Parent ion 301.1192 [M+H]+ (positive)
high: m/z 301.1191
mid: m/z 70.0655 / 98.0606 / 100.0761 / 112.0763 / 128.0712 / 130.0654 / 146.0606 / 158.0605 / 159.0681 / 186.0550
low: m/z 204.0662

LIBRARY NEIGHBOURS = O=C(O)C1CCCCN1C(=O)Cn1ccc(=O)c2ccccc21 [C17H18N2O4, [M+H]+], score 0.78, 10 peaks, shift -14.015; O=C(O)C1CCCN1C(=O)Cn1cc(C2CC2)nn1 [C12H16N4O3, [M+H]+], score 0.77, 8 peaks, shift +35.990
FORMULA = C16H16N2O4
SMILES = N1(C(=O)Cn2ccc(=O)c3ccccc32)CCCC1C(=O)O
NAME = 1-[2-(4-oxo-1,4-dihydroquinolin-1-yl)acetyl]pyrrolidine-2-carboxylic acid
INSTRUMENT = Bruker timsTOF Pro 2
COLLISION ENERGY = 20/40/60 eV combined
CCS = 166.2
